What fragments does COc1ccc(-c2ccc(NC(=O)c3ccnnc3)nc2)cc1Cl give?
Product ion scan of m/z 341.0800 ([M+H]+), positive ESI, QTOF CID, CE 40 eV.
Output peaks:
peak,Mass,Relative intensity,Ion
1,81.0455,47.2,C4H5N2+
2,151.0445,39.1,
3,183.0669,80.5,C10H7N4+
4,184.0755,40.7,C12H10NO+
5,203.0146,52.2,
6,218.0353,100.0,
7,281.0391,37.5,
CCS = 189.1
